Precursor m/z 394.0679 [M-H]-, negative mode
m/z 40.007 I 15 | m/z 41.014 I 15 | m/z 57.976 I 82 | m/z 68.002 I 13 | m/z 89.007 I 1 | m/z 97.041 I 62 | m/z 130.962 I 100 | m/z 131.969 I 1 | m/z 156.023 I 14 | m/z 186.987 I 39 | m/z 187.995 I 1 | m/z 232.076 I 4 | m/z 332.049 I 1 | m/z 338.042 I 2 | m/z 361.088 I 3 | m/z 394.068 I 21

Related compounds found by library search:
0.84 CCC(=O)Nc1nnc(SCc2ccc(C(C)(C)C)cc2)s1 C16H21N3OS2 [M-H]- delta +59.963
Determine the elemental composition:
C20H17N3O2S2
What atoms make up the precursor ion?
C20H16N3O2S2-
What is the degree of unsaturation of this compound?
14
Deduced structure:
n1nc(NC(=O)CC)sc1SCC(=O)c1ccc2c(c1)Cc1ccccc1-2
Compound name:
N-(5-{[2-(9H-fluoren-2-yl)-2-oxoethyl]sulfanyl}-1,3,4-thiadiazol-2-yl)propanamide
Instrument:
Orbitrap ID-X, MSn scans merged into one pseudo-MS2
CE:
merged NCE 20/30/40/60
